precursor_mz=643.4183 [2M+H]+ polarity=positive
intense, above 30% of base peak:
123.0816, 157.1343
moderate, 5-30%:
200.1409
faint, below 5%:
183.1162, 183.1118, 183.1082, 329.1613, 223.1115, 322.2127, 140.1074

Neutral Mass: 321.2052
Formula: C17H27N3O3
Fragments: 200.1409 C9H18N3O2+, 183.1118 C9H15N2O2+, 157.1343 C8H17N2O+, 123.0816 C8H11O+
Smiles: Cc1cc(C(C)NC(=O)NCC(=O)NC2CCCCC2)c(C)o1
Instrument: Bruker timsTOF Pro 2
Collision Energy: 40 eV
Ccs: 259.3
